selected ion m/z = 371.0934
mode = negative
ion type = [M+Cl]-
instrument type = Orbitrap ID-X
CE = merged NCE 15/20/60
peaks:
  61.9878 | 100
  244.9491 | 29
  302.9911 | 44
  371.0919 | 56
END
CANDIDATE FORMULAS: C17H21ClN2O3 (-0.2 ppm), C15H17FN4O4 (+1.8 ppm), C10H18ClFN8O2 (+4.4 ppm); 32 CHNOPSFCl formulas within 5 ppm
FORMULA: C17H21ClN2O3
SMILES: Cc1cc(C(O)CCNC(=O)NCc2ccc(Cl)cc2)c(C)o1
